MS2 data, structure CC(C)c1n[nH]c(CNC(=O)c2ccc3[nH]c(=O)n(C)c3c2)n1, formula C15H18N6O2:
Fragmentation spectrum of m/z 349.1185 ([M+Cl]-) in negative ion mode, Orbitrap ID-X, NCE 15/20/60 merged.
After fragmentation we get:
349.1182,4 313.1419,100[C15H17N6O2-] 190.0624,36[C9H8N3O2-] 172.0519,5[C9H6N3O-] 147.0563,18[C8H7N2O-] 139.0988,14[C6H11N4-] 41.9981,8[CNO-]
